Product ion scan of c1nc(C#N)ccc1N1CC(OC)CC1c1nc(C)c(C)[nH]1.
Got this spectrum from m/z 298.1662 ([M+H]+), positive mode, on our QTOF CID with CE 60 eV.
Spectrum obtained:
70.0657 12 C4H8N+
90.0342 33 C6H4N+
97.0764 27 C5H9N2+
103.0295 8 C6H3N2+
109.0765 6 C6H9N2+
110.0840 6 C6H10N2+
116.0498 17 C8H6N+
117.0450 100 C7H5N2+
123.0921 31 C7H11N2+
135.0920 19 C8H11N2+
142.0529 11 C9H6N2+
143.0598 26 C9H7N2+
144.0570 15 C8H6N3+
147.0920 9 C9H11N2+
151.0868 15 C8H11N2O+
170.0716 42 C10H8N3+
CCS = 180.1
